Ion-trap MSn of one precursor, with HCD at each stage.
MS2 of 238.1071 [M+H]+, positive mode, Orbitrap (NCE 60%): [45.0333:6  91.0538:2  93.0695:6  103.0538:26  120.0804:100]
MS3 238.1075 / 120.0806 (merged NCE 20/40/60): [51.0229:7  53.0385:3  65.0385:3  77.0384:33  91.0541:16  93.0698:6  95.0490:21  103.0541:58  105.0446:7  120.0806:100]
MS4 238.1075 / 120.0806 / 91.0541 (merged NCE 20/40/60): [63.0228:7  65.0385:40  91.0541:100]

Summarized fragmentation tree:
C12H16NO4+, minus C4H6O4 gives C8H10N+, minus CH3N gives C7H7+
Formula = C12H15NO4
Class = Carboxylic acids and derivatives
Np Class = Amino acids and Peptides > Small peptides > Dipeptides
Name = N-lactoyl-phenylalanine
Smiles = CC(O)C(=O)NC(Cc1ccccc1)C(=O)O
